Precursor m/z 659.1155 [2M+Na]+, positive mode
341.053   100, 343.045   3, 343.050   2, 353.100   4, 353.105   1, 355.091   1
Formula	C16H12F2N2OS
Precursor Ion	C32H24F4N4NaO2S2+
Instrument	Bruker timsTOF Pro 2
Collision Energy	20 eV
Ccs	243.7
